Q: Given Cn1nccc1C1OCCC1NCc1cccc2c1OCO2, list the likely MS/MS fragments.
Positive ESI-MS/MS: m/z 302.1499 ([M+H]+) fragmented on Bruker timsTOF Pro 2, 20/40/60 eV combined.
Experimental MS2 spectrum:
#Peak m/z,Int.
302.1506,119
229.0983,62
217.0984,30
135.0453,999
105.0342,66
79.0549,50
77.0392,126
Collision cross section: 170.2
